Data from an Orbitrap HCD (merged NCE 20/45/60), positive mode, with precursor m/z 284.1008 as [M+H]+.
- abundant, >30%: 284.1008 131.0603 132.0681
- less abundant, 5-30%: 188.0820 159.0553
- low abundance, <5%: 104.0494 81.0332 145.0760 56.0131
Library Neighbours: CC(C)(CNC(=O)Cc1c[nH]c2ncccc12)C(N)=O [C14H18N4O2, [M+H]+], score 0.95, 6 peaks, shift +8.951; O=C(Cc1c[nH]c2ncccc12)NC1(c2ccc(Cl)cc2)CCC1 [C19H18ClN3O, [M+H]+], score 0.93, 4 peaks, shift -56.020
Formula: C13H12F3N3O
Smiles: N1(C(=O)Cc2c[nH]c3ncccc23)CC(C(F)(F)F)C1
